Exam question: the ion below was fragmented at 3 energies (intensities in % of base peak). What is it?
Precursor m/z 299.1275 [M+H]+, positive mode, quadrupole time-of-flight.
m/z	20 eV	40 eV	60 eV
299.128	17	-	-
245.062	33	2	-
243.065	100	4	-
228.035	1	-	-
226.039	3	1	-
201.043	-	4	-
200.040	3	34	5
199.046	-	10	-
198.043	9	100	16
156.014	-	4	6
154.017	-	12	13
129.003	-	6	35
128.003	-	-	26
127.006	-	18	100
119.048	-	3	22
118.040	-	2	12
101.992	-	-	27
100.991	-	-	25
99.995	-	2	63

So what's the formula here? C13H19ClN4O2
Annotated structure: CC(C)(C)NC(=O)c1nc(N2CCOCC2)ncc1Cl
